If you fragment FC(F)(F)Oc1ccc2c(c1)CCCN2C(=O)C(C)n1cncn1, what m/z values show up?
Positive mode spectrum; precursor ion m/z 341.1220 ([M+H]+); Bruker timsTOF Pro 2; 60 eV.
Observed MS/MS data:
# +++ > 30 %
103.0553	130.0662	131.0733	201.0409	216.0642
# ++ 5–30 %
132.0455	214.0488	228.0643
